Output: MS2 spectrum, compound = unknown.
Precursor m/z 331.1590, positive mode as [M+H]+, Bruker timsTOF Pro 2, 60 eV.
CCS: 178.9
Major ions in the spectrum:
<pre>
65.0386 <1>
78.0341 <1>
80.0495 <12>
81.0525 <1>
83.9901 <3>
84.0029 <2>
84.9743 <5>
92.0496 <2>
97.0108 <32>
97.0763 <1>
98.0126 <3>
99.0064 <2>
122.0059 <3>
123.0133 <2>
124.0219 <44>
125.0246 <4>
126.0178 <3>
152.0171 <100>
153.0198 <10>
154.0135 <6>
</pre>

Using [M+H]+, the arithmetic 331.1590 - 1.0073 gives 330.1517 Da for M.
Elemental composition C17H22N4OS (+0.9 ppm, RDBE 9), picked from 45 formulas within 10 ppm.
Major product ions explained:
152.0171 C7H6NOS+, loss of C10H17N3
124.0219 C6H6NS+, loss of C11H17N3O
122.0059 C6H4NS+, loss of C11H19N3O
80.0495 C5H6N+, loss of C12H17N3OS
These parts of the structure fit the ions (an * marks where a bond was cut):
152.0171 *C(=O)c1csc(C2CC2)n1
124.0219 *c1csc(C2CC2)n1
122.0059 *c1csc(C2CC2)n1
80.0495 *C1CCCN(*)C1
What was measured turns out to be Cc1cc(C)n(C2CCCN(C(=O)c3csc(C4CC4)n3)C2)n1, i.e. C17H22N4OS.
